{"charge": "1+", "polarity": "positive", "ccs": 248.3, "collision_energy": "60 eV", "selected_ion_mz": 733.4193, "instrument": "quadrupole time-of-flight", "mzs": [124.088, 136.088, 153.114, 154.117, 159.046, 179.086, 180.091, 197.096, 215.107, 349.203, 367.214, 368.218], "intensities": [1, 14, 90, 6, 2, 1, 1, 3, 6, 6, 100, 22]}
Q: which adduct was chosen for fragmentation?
[2M+H]+
Candidate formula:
C21H26N4O2
PRECURSOR_FORMULA:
C42H53N8O4+
Structure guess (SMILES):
CC1(C)CC2(CC2C(=O)NCc2nnc3n2CCCC3)c2ccccc2O1
